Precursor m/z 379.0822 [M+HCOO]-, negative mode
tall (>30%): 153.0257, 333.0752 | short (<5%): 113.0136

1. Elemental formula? C16H10F4N4
2. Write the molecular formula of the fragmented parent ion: C17H11F4N4O2-
3. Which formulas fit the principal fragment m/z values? 333.0752 C16H9F4N4-
4. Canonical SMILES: Fc1cc(F)cc(Nc2ccnc(Nc3cc(F)cc(F)c3)n2)c1
5. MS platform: Orbitrap ID-X
6. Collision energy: stepped or merged NCE 15/20/60
